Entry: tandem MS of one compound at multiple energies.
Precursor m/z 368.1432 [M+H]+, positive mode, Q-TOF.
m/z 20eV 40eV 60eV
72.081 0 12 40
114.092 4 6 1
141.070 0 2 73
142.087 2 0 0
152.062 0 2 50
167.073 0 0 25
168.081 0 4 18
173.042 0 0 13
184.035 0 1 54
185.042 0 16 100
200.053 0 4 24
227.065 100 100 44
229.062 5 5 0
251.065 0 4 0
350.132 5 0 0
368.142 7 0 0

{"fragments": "227.065 C13H11N2S+, 72.081 C4H10N+", "formula": "C20H21N3O2S", "smiles": "CC(=O)NC(C(=O)Nc1nc(-c2ccc3ccccc3c2)cs1)C(C)C", "name": "2-acetamido-3-methyl-N-[4-(naphthalen-2-yl)-1,3-thiazol-2-yl]butanamide"}
